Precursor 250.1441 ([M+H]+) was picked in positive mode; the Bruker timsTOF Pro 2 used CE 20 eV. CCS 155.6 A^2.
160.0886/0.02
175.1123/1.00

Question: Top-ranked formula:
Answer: C14H19NO3
Question: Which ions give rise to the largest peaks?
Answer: 175.1123 C12H15O+
Question: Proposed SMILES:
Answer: COc1ccc2c(c1)CCCC2CNC(=O)CO
